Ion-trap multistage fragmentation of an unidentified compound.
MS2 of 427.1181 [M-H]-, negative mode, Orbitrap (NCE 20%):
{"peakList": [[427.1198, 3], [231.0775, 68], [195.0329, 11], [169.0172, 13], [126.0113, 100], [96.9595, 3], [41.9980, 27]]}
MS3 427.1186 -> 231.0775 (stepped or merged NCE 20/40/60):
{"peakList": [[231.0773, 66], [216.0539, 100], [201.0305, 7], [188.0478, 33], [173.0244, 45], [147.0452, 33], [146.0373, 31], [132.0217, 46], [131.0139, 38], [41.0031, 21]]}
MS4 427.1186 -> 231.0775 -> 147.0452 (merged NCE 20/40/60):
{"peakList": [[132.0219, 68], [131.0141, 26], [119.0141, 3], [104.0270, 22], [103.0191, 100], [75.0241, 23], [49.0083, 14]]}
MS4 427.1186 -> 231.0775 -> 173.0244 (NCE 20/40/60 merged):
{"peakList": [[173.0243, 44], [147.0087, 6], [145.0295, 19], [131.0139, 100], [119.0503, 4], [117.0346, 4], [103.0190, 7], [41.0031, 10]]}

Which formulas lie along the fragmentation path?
C21H20ClN4O4- -(C9H9ClN2O)-> C12H11N2O3- -(C2H6N2)-> C10H5O3-
1. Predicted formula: C21H21ClN4O4
2. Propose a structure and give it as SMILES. COc1ccc(-c2ccc(=O)n(CCNC(=O)Nc3ccccc3Cl)n2)cc1OC
